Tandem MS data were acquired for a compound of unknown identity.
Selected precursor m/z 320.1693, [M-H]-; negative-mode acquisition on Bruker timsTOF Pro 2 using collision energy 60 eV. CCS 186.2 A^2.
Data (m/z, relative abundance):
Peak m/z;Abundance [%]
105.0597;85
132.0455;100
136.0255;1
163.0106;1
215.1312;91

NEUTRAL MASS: 321.1763
PRECURSOR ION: C18H26NO2S-
FORMULA: C18H27NO2S
RDBE: 6
SMILES: CC(C)(C)S(=O)Cc1cccc(NC(=O)C2CCCCC2)c1
NAME: N-{3-[(2-methylpropane-2-sulfinyl)methyl]phenyl}cyclohexanecarboxamide
